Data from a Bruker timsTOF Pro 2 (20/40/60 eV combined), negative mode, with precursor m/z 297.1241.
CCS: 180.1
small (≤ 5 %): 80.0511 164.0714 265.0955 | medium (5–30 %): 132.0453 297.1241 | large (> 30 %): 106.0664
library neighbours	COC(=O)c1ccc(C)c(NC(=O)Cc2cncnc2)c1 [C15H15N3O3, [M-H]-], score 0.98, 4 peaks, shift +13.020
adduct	[M-H]-
candidate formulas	C9H22N4O5S (+1.0 ppm), C17H18N2O3 (-1.2 ppm), C14H19FN2O4 (-5.1 ppm), C15H23O4P (-6.8 ppm), C9H19FN4O6 (+8.4 ppm); 33 CHNOPSFCl formulas within 10 ppm
formula	C17H18N2O3
precursor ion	C17H17N2O3-
smiles	COC(=O)c1cc(NC(=O)Cc2ccc(C)nc2)ccc1C
